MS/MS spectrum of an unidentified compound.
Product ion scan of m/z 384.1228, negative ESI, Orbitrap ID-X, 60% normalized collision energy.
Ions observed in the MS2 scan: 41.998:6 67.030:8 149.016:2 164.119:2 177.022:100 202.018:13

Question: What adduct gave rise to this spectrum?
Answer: [M-H]-
Question: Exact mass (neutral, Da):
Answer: 385.1306
Question: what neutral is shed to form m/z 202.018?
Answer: C9H14N2O2
Question: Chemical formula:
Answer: C19H20ClN5O2
Question: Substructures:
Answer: amide, alcohol, benzene ring, imidazole, pyrazole, aryl chloride
Question: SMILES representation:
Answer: O=C(NC1CC(Cn2ccnc2)CC1O)c1cn[nH]c1-c1ccc(Cl)cc1
